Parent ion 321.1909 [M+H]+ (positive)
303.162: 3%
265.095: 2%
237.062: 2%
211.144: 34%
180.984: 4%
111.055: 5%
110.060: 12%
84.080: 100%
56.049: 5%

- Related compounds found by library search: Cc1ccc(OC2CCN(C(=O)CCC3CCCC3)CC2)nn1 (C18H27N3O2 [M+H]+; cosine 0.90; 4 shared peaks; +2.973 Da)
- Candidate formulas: C10H25N8O2P (-0.6 ppm), C14H26F2N4S (-3.1 ppm), C16H24N4O3 (-3.8 ppm); 12 CHNOPSFCl formulas within 5 ppm
- Molecular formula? C16H24N4O3
- What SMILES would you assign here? Cc1cnc(OC2CCN(C(=O)NCC3CCCO3)CC2)nc1
- MS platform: Orbitrap ID-X
- CE: NCE 30%
